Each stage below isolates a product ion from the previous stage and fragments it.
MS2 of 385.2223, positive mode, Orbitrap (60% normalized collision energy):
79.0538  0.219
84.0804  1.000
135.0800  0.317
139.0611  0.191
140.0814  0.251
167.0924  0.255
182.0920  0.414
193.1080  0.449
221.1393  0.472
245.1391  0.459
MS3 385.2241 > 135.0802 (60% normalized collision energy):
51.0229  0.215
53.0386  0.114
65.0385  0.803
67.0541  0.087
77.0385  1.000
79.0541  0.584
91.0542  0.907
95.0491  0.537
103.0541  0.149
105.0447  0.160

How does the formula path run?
C21H29N4O3+ -(C12H18N4O2)-> C9H11O+
Ionized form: [M+H]+
Write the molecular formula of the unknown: C21H28N4O3
Which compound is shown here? N-[1-ETHYL-6-OXO-5-(PIPERIDIN-1-YL)-1,6-DIHYDROPYRIDAZIN-4-YL]-2-(4-ETHYLPHENOXY)ACETAMIDE
SMILES: CCc1ccc(OCC(=O)Nc2cnn(CC)c(=O)c2N2CCCCC2)cc1
